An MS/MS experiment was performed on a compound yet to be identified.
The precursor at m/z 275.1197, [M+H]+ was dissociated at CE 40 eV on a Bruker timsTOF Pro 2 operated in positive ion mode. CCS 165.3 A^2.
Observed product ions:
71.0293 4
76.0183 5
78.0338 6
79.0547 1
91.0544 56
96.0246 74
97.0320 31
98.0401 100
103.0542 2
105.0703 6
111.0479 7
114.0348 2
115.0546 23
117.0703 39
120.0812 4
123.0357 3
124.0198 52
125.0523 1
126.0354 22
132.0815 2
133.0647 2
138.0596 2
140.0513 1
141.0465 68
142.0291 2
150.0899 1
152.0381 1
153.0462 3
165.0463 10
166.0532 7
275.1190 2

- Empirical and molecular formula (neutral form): C15H15FN2O2
- Compound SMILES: O=C(NC(CO)Cc1ccccc1)c1cncc(F)c1
